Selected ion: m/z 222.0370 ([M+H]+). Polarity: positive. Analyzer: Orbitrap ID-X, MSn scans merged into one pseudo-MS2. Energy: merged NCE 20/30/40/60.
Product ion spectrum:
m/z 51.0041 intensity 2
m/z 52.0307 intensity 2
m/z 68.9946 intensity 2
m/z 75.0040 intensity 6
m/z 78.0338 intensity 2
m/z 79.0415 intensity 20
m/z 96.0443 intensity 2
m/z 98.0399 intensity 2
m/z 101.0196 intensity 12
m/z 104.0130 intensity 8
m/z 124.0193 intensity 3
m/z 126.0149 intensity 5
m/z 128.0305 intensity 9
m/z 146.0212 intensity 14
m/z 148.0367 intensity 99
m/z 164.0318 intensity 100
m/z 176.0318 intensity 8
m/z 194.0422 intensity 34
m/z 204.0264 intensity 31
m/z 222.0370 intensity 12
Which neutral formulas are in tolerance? C8H6F3NO3 (-1.1 ppm), C6H11N3O2S2 (+2.1 ppm), C11H5F2NO2 (+4.0 ppm); 5 CHNOPSFCl formulas within 5 ppm. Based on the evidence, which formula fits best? C8H6F3NO3. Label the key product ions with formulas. 204.0264 C8H5F3NO2+, 194.0422 C7H7F3NO2+, 164.0318 C6H5F3NO+, 148.0367 C6H5F3N+, 79.0415 C5H5N+. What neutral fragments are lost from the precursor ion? H2O (water) to 204.0264; CO (carbon monoxide) to 194.0422. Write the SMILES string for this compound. O=C(O)Cn1cc(C(F)(F)F)ccc1=O.
